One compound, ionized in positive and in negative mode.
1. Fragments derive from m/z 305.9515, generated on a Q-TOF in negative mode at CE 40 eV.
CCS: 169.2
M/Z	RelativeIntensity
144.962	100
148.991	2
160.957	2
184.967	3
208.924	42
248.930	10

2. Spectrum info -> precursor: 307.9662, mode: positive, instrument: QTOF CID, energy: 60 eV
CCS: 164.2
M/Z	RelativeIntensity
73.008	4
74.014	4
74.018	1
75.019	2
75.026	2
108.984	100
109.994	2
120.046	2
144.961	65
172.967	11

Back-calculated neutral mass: 306.9588 from 305.9515 as [M-H]-; 306.9589 from 307.9662 as [M+H]+.
1. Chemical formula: C9H7Cl2N3O3S
2. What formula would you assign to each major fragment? from the [M-H]- precursor, 208.924 C6H3Cl2O2S-; 144.962 C6H3Cl2-
3. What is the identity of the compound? 3,5-dichloro-N-(4-methyl-1,2,5-oxadiazol-3-yl)benzene-1-sulfonamide
4. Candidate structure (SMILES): Cc1nonc1NS(=O)(=O)c1cc(Cl)cc(Cl)c1
